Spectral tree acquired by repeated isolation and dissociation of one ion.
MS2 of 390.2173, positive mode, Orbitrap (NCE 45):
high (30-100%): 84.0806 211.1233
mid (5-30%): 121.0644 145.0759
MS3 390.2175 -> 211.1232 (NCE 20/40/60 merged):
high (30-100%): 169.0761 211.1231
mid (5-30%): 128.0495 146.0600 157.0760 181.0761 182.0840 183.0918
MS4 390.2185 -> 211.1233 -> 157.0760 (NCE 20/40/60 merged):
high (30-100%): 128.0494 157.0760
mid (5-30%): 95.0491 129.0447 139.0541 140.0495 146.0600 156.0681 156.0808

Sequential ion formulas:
C24H28N3O2+ -(C10H13NO2)-> C14H15N2+ -(C4H6)-> C10H9N2+
Question: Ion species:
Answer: [M+H]+
Question: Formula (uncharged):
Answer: C24H27N3O2
Question: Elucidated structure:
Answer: COc1ccc(CCC(=O)N(c2nccc3ccccc23)C2CCCNC2)cc1
Question: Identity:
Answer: R-IMPP
